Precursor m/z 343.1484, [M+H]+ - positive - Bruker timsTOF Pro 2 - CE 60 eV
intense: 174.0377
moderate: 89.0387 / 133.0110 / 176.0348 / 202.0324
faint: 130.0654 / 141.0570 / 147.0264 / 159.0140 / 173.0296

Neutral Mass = 342.1402
Precursor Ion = C19H23N2O2S+
Fragments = 202.0324 C11H8NOS+; 174.0377 C10H8NS+; 173.0296 C10H7NS+; 159.0140 C9H5NS+; 89.0387 C7H5+
Formula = C19H22N2O2S
Rdbe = 10
Smiles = Cc1nc(-c2cccc(C(=O)N3CCC4(CCCOC4)C3)c2)cs1
